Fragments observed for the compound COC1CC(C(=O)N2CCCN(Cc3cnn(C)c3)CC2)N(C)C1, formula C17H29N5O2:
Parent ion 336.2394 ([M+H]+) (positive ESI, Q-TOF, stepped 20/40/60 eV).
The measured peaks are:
- ABUNDANT: 114.092 [C6H12NO+]	336.240 [C17H30N5O2+]	82.066 [C5H8N+]	95.061 [C5H7N2+]
- LESS ABUNDANT: 240.171 [C12H22N3O2+]	112.076 [C6H10NO+]
Ion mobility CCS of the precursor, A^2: 177.8
